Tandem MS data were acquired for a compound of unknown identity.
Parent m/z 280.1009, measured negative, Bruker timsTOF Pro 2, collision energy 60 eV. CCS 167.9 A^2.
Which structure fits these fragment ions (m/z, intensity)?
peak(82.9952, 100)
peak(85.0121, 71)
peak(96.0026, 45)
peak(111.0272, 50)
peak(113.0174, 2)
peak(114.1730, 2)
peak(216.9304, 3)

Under [M-H]-, neutral M equals 280.1009 + 1.0073 = 281.1082 Da.
Taking C14H19NO3S from the 20 candidates at 10 ppm (-1.4 ppm error, RDBE 6).
Product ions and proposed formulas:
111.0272 C6H7S-, loss of C8H11NO3
96.0026 C5H4S-, loss of C9H14NO3
85.0121 C4H5S-, loss of C10H13NO3
82.9952 C4H3S-, loss of C10H15NO3
Bond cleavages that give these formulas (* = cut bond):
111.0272 *c1sccc1CC
96.0026 *Cc1ccsc1*
85.0121 *c1ccsc1*
82.9952 *c1ccsc1*
The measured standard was 4-(3-ethylthiophene-2-amido)cyclohexane-1-carboxylic acid (C14H19NO3S), SMILES CCc1ccsc1C(=O)NC1CCC(C(=O)O)CC1.
Any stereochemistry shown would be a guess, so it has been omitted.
